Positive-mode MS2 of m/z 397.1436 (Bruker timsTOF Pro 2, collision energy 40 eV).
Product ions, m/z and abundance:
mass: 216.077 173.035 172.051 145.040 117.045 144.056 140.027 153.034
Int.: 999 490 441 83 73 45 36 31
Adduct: [M+H]+
Formula: C21H21ClN4O2
Groups: amide, aniline nitrogen, benzene ring, pyridine, piperazine, aryl chloride
Smiles: CC1(C)CN(c2ccc(Cl)cc2)CCN1C(=O)c1coc(-c2cccnc2)n1
